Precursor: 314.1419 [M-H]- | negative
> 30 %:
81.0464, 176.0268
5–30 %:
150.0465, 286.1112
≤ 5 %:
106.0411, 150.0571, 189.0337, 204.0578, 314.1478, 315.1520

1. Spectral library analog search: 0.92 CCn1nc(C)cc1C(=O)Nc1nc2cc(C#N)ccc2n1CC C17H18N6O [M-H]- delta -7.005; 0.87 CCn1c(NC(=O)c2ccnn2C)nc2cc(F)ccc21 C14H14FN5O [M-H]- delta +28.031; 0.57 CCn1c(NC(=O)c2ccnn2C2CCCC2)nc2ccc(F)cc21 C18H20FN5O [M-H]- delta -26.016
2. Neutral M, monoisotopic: 315.1495
3. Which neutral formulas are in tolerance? C16H18FN5O (-1.1 ppm), C16H21N5S (-8.2 ppm), C17H27Cl2N (-9.1 ppm); 33 CHNOPSFCl formulas within 10 ppm
4. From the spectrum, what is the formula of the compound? C16H18FN5O
5. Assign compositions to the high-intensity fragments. 286.1112 C14H13FN5O-, 176.0268 C8H3FN3O-, 150.0465 C7H5FN3-
6. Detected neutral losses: C2H4 (ethylene) to 286.1112
7. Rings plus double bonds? 10
8. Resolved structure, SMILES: CCn1nc(C)cc1C(=O)Nc1nc2ccc(F)cc2n1CC
9. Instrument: Bruker timsTOF Pro 2
10. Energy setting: 40 eV
11. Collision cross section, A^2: 178.5
